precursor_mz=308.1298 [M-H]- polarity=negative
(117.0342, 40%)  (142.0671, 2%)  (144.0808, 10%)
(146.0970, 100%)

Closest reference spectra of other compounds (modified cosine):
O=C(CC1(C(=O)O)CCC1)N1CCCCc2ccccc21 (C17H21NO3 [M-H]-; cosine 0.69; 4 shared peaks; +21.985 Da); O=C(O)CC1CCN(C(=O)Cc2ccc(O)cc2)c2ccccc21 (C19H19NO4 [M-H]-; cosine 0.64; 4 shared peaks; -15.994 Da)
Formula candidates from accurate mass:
C19H19NO3 (+1.9 ppm), C13H21F2NO5 (-5.5 ppm), C9H17F6N5 (-5.6 ppm), C14H25F2NS2 (-8.3 ppm); 32 CHNOPSFCl formulas within 10 ppm
Deduce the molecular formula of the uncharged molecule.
C19H19NO3
Give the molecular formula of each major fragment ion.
146.0970 C10H12N-, 144.0808 C10H10N-, 117.0342 C8H5O-
Can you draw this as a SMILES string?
Cc1ccc2c(c1)N(C(=O)Cc1ccc(C(=O)O)cc1)CCC2
Instrument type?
Bruker timsTOF Pro 2
Which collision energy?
40 eV
CCS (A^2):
182.8
